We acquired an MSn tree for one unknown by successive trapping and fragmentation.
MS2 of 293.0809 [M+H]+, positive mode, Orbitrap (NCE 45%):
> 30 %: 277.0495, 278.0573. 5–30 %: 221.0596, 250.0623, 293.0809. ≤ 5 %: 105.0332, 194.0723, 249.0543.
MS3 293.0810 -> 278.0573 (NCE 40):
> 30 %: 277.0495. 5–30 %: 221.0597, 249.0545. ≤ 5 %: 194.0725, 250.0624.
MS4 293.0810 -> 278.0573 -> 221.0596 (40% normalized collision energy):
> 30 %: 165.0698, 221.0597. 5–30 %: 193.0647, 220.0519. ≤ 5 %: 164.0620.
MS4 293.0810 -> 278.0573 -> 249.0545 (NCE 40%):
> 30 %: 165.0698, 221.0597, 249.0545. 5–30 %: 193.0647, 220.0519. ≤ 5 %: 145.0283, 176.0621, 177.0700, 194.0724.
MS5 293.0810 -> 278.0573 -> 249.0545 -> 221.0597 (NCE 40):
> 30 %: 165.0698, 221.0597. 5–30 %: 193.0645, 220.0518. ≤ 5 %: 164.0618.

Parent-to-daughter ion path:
C18H13O4+ -(CH3)-> C17H10O4+ -(CHO)-> C16H9O3+ -(CO)-> C15H9O2+
FORMULA: C18H12O4
NP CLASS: Shikimates and Phenylpropanoids / Flavonoids
SMILES: COc1c(-c2ccccc2)oc2c(ccc3occc32)c1=O
NAME: Karanjin
